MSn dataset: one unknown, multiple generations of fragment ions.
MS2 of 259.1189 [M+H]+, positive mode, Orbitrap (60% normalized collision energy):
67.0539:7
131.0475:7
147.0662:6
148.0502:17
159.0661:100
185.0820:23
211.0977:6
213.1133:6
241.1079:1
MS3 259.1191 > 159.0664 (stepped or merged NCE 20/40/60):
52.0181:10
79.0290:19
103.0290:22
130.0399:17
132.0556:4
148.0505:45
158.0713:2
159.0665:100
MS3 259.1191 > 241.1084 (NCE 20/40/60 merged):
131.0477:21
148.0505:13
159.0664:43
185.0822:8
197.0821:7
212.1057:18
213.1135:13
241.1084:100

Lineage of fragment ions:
C13H15N4O2+ -(C5H8O2)-> C8H7N4+
C13H15N4O2+ -(H2O)-> C13H13N4O+
{"formula": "C13H14N4O2", "smiles": "n1c(N2CCC(C(=O)O)CC2)ccc2nccnc12"}
